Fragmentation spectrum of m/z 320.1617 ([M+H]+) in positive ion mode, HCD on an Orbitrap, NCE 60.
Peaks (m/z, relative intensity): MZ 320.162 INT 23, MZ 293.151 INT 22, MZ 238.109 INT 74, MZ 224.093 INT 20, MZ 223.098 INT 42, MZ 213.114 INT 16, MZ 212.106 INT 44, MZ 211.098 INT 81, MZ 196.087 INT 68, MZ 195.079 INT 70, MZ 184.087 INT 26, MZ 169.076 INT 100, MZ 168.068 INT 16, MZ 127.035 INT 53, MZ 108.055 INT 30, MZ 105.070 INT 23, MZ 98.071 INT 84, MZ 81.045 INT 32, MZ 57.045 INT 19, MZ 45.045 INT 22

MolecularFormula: C17H17N7
Which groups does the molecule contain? aniline nitrogen, benzene ring, pyrazole, pyrimidine
Which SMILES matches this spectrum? Cc1cc(N)n(-c2ncnc3c2cnn3-c2cccc(C)c2C)n1
